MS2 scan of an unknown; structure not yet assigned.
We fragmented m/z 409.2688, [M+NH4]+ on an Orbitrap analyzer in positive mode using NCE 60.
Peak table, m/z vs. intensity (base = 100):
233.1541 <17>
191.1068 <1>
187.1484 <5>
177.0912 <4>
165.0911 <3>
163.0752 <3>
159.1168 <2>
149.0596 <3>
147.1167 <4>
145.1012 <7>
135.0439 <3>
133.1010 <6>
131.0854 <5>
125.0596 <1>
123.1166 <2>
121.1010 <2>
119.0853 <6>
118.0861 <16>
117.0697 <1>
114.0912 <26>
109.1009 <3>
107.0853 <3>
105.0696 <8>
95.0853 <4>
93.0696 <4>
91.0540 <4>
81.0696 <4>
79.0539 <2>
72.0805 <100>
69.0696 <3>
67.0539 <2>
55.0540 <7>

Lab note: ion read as [M+NH4]+, so M = 409.2688 - 18.0338 = 391.2350 Da.
Of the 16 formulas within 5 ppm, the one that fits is C22H33NO5 (-2.3 ppm, RDBE 7).
Main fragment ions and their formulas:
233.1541 C15H21O2+, loss of C7H16N2O3
145.1012 C11H13+, loss of C11H24N2O5
118.0861 C5H12NO2+, loss of C17H25NO3
114.0912 C6H12NO+, loss of C16H25NO4
105.0696 C8H9+, loss of C14H28N2O5
72.0805 C4H10N+, loss of C18H27NO5; valine immonium
55.0540 C4H7+, loss of C18H30N2O5
Substructures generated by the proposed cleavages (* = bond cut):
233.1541 *C1CCC(C)(C)C2CC=C3C(=O)OCC3C12C
118.0861 *NC(C(=O)O*)C(C)C
114.0912 *C(NC(C)=O)C(C)C
72.0805 *NC(*)C(C)C
NP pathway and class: Terpenoids / Sesquiterpenoids
In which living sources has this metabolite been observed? Penicillium solitum
Compound: Berkedrimane A. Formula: C22H33NO5. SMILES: C1C=C2C(=O)OCC2C2(C)C(OC(=O)C(NC(C)=O)C(C)C)CCC(C)(C)C12.
